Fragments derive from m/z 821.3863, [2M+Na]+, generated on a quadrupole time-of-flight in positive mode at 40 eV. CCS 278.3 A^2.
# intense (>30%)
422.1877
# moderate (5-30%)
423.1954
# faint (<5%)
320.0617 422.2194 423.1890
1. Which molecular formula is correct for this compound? C22H29N3O2S
